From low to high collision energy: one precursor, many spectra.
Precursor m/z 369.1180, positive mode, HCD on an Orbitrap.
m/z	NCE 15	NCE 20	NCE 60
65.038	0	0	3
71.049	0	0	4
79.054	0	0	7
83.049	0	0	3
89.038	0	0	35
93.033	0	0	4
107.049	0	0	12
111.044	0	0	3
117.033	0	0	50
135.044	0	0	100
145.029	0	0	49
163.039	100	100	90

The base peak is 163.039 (C9H7O3+) when the collision energy is low and 135.044 (C8H7O2+) when it is high.
adduct: [M+H]+
fragments: 163.039 C9H7O3+, 145.029 C9H5O2+, 135.044 C8H7O2+, 117.033 C8H5O+, 107.049 C7H7O+, 89.038 C7H5+
formula: C17H20O9
class: Organic oxygen compounds > Organooxygen compounds > Alcohols and polyols
np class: Shikimates and Phenylpropanoids > Phenylpropanoids (C6-C3) > Cinnamic acids and derivatives
smiles: COC(=O)C1(O)CC(O)C(O)C(OC(=O)C=Cc2ccc(O)c(O)c2)C1
name: Methyl chlorogenate
reported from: Sinoadina racemosa, Chimarrhis turbinata and others
